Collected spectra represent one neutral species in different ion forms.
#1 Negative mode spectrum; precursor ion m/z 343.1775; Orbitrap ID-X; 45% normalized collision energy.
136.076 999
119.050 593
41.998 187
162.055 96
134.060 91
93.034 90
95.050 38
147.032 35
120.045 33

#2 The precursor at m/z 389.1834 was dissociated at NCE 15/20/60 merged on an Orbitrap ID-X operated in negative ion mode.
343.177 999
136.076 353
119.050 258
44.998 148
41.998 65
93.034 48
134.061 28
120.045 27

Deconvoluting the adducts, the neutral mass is 344.1848 from 343.1775 as [M-H]-, 344.1852 from 389.1834 as [M+HCOO]-.
Formula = C18H24N4O3
Fragments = from the [M-H]- precursor, 162.055 C9H8NO2-, 136.076 C8H10NO-, 134.060 C8H8NO-, 119.050 C8H7O-, 41.998 CNO-
Smiles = Cc1c(C2OCCC2NC(=O)NC(C)c2cccc(O)c2)cnn1C
